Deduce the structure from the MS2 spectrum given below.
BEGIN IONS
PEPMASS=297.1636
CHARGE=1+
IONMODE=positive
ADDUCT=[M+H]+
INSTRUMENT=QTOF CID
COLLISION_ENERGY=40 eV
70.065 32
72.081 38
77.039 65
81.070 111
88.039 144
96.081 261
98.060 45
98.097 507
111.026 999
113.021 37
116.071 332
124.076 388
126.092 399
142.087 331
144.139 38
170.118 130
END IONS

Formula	C15H24N2O2S
Smiles	c1(CNC(=O)N2CCCC(COCC)C2)sccc1C
